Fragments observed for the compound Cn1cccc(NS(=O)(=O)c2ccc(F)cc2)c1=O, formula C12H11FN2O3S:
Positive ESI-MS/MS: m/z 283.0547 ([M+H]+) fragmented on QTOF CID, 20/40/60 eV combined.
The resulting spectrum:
67.042 2
68.050 2
81.045 10
95.061 10
96.068 13
124.064 100
